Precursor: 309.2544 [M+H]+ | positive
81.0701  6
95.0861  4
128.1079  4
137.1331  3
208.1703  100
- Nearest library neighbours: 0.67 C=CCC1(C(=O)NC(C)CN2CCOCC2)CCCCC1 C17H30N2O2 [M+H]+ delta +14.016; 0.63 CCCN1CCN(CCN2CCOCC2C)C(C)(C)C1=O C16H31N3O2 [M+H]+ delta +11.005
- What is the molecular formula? C18H32N2O2
- Which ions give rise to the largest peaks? 208.1703 C13H22NO+, 137.1331 C10H17+, 128.1079 C7H14NO+, 95.0861 C7H11+, 81.0701 C6H9+
- What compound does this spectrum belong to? N-[2-(4-hydroxypiperidin-1-yl)ethyl]-decahydronaphthalene-1-carboxamide
- Inferred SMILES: C1CN(CCNC(=O)C2CCCC3CCCCC32)CCC1O
- MS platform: Bruker timsTOF Pro 2
- CE: 40 eV
- Collision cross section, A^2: 180.4
